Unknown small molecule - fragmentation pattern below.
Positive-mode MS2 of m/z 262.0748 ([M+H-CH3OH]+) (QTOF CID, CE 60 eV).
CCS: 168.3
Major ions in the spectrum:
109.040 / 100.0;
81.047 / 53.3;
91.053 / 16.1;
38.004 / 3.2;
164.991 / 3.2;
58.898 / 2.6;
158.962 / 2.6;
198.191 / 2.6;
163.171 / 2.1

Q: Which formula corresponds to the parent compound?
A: C14H16ClN3O2
Q: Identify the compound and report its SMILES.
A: COC(CNC(=O)c1cn(C)cn1)c1ccc(Cl)cc1
